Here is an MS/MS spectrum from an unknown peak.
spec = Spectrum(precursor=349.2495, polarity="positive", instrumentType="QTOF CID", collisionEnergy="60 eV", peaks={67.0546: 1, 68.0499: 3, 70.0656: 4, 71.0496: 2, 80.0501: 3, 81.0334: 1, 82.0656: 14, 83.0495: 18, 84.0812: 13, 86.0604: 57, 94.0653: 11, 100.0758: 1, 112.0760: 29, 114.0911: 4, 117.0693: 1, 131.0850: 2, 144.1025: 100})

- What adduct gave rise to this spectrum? [M+H]+
- Computed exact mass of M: 348.2413
- Write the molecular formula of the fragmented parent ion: C20H33N2O3+
- What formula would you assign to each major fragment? 144.1025 C7H14NO2+; 112.0760 C6H10NO+; 86.0604 C4H8NO+
- Annotation, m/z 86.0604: C4H8NO+
- Which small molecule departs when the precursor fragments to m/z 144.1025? C13H19NO
- Key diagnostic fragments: 70.0656 = pyrrolinium (proline/pyrrolidine immonium)
- Candidate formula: C20H32N2O3
- What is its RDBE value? 6
- Moieties: amide, alcohol, methoxy, tertiary amine, benzene ring, pyrrolidine
- Substance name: N-[2-(4-tert-butylphenyl)ethyl]-2-[(2S,4R)-2-(hydroxymethyl)-4-methoxypyrrolidin-1-yl]acetamide
- Annotated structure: COC1CC(CO)N(CC(=O)NCCc2ccc(C(C)(C)C)cc2)C1
